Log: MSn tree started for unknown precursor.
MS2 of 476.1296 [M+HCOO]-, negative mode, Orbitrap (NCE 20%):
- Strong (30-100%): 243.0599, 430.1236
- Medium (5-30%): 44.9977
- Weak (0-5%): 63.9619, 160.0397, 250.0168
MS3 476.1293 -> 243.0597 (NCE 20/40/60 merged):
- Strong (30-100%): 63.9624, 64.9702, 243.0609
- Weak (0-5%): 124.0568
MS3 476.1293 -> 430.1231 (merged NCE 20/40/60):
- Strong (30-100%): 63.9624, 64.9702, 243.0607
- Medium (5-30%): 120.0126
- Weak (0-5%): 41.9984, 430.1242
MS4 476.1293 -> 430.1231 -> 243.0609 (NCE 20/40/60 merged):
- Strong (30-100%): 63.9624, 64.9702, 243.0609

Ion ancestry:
C22H23FN3O6S- -(CH2O2)-> C21H21FN3O4S- -(C11H9NO2)-> C10H12FN2O2S-
FORMULA	C21H22FN3O4S
SMILES	O=C(NCCS(=O)(=O)N1CCN(c2ccccc2F)CC1)c1cc2ccccc2o1
